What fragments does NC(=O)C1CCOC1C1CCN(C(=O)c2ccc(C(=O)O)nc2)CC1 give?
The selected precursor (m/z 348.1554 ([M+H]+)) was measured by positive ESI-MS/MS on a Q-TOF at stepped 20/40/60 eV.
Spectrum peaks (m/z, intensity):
69.034 51 C4H5O+
78.035 58 C5H4N+
91.055 49 C7H7+
96.082 55 C6H10N+
106.029 67 C6H4NO+
122.024 226 C6H4NO2+
150.019 72 C7H4NO3+
164.108 51 C10H14NO+
179.118 41 C10H15N2O+
181.134 344 C10H17N2O+
208.098 126 C11H14NO3+
225.124 82 C11H17N2O3+
285.124 68 C16H17N2O3+
302.151 215 C16H20N3O3+
303.150 42
330.146 206 C17H20N3O4+
331.134 128
348.156 999 C17H22N3O5+
CCS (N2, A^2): 182.6
